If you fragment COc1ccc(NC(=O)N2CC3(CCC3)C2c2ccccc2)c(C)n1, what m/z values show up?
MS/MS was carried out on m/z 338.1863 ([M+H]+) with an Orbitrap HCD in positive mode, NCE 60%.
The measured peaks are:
**BIG PEAKS, >30%** 150.0422	165.0658
**MID-SIZE PEAKS, 5-30%** 105.0446	122.0473	151.0500
**SMALL PEAKS, <5%** 91.0542	133.0397
